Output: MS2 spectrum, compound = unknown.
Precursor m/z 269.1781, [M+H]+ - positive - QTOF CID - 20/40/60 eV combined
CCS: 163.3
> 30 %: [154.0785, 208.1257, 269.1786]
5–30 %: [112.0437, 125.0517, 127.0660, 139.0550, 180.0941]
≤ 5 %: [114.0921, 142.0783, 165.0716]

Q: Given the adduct [M+H]+, what is the neutral mass? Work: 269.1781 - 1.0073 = 268.1708 Da.
Only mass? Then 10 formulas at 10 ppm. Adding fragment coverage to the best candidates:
C13H21FN4O +3.3 ppm, 91%
C16H20N4 +7.6 ppm, 87%
C8H24N6O2S +10.0 ppm, 35%
The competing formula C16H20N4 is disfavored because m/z 112.0437, explained by C13H21FN4O as C5H5FN2+, is not a subformula ion of it.
C13H21FN4O (+3.3 ppm, RDBE 5) gives the best fit to the product ions.
Candidate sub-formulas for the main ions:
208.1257 C11H15FN3+, loss of C2H7NO
180.0941 C9H11FN3+, loss of C4H11NO
154.0785 C7H9FN3+, loss of C6H13NO
127.0660 C6H8FN2+, loss of C7H14N2O
112.0437 C5H5FN2+, loss of C8H17N2O
What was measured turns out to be CCc1ncnc(N2CCC(NCCO)CC2)c1F, i.e. C13H21FN4O.
